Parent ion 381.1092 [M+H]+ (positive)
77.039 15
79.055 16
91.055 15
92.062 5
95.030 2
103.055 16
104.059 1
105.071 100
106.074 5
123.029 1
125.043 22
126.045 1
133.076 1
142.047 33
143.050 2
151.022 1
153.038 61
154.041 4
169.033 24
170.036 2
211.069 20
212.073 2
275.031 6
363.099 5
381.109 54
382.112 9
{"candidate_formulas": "C18H18F2N2O3S (+3.4 ppm), C10H26ClN4O5PS (-8.1 ppm), C16H17F5N2OS (+9.9 ppm); 161 CHNOPSFCl formulas within 10 ppm", "formula": "C18H18F2N2O3S", "fragments": "363.099 C18H17F2N2O2S+, 211.069 C10H9F2N2O+, 142.047 C7H6F2N+", "neutral_losses": "H2O (water) to 363.099", "smiles": "O=S(=O)(NC1CCN(c2c(F)cccc2F)C1=O)c1ccc(C)cc1C", "name": "N-[1-(2,6-difluorophenyl)-2-oxopyrrolidin-3-yl]-2,4-dimethylbenzene-1-sulfonamide", "instrument": "Bruker timsTOF Pro 2", "collision_energy": "20/40/60 eV combined", "ccs": "184.0"}
